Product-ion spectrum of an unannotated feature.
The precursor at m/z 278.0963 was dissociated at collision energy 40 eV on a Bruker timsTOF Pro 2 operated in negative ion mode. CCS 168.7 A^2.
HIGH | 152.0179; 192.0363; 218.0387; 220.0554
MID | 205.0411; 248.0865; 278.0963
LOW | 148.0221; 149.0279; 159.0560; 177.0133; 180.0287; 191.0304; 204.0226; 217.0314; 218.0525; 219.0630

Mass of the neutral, [M-H]- basis: 278.0963 + 1.0073 = 279.1036 Da
10 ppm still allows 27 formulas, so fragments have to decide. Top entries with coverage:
C11H19FNO4P 0.0 ppm, 43%
C12H19ClFNO3 -0.6 ppm, 45%
C13H17N3O2S -2.0 ppm, 55%
C10H18FN3O3S -6.1 ppm, 36%
In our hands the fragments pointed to C13H17N3O2S: -2.0 ppm, RDBE 7.
My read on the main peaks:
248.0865 C12H14N3OS-, loss of formaldehyde (CH2O)
220.0554 C10H10N3OS-, loss of C3H6O
218.0525 C11H10N2OS-, loss of C2H6NO
218.0387 C10H8N3OS-, loss of C3H8O
192.0363 C9H8N2OS-, loss of C4H8NO
177.0133 C8H5N2OS-, loss of C5H11NO
Which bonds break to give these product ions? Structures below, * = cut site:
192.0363 *Cc1nc2sc(C)c(C)c2c(=O)[nH]1
177.0133 *c1nc2sc(C)c(C)c2c(=O)[nH]1
Formula C13H17N3O2S - structure Cc1sc2nc(CN3CCOCC3)[nH]c(=O)c2c1C.
